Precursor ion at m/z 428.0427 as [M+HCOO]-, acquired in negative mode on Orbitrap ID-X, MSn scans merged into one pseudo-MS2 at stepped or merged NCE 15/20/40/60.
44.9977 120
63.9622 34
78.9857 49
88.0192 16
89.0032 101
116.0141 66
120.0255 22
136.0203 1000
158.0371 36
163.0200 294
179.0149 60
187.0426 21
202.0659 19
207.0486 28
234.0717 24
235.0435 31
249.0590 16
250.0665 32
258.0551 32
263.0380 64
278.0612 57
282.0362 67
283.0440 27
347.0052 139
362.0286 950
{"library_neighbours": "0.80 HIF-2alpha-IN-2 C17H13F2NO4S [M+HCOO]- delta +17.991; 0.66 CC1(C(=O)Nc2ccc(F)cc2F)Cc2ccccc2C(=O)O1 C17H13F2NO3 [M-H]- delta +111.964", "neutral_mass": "383.0439", "formula": "C17H12F3NO4S", "class": "Ethers", "smiles": "CS(=O)(=O)c1ccc(Oc2cc(F)cc(C#N)c2)c2c1C(O)C(F)(F)C2"}
